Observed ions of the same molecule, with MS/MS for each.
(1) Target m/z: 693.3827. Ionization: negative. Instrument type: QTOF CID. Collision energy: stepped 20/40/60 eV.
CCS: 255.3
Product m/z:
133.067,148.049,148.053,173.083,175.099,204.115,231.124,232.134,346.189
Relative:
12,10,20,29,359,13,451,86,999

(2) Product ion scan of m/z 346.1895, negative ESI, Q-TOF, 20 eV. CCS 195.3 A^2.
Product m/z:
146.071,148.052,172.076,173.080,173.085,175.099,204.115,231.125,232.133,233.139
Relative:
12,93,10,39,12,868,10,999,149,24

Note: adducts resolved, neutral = 347.1950 from 693.3827 as [2M-H]-, 347.1968 from 346.1895 as [M-H]-.
Formula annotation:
C17H25N5O3
Assign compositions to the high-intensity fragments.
from the [M-H]- precursor, 231.125 C12H15N4O-; 175.099 C9H11N4-; 148.052 C7H6N3O-
Deduced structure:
C=CC(C)ONC(=O)N1CCc2nnc(N3CCCOCC3)cc2C1
Identify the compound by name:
N-(but-3-en-2-yloxy)-3-(1,4-oxazepan-4-yl)-5H,6H,7H,8H-pyrido[4,3-c]pyridazine-6-carboxamide
